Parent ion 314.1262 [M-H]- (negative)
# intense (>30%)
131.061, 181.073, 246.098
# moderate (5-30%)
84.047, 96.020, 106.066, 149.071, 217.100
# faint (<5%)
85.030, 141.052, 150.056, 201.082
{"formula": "C15H17N5O3", "smiles": "CN(C(=O)C1CC1)c1ccccc1C(=O)NCc1n[nH]c(=O)[nH]1", "name": "2-(N-methylcyclopropaneamido)-N-[(5-oxo-4,5-dihydro-1H-1,2,4-triazol-3-yl)methyl]benzamide", "instrument": "Bruker timsTOF Pro 2", "collision_energy": "40 eV", "ccs": "173.7"}
